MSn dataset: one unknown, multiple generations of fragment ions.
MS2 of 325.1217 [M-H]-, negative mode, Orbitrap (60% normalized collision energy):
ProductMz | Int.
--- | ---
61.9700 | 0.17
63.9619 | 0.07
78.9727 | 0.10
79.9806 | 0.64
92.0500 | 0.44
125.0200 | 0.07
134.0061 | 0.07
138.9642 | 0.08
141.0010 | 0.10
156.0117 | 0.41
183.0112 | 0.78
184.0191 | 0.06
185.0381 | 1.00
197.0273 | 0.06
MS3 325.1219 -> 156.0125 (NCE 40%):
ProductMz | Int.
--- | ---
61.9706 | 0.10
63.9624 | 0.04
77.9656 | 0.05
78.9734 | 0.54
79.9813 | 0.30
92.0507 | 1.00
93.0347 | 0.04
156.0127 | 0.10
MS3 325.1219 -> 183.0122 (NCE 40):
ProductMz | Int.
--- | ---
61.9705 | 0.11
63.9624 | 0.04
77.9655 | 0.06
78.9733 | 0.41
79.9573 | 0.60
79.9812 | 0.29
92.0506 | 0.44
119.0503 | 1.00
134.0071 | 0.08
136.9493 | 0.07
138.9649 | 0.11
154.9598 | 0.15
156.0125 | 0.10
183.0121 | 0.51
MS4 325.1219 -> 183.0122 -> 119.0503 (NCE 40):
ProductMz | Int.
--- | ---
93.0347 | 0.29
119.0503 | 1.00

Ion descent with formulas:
C15H21N2O4S- -(C9H15NO2)-> C6H6NO2S-
C15H21N2O4S- -(C7H14N2O)-> C8H7O3S- -(O2S)-> C8H7O-
{"formula": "C15H22N2O4S", "smiles": "NS(=O)(=O)c1ccccc1CNC(=O)C(O)C1CCCCC1"}
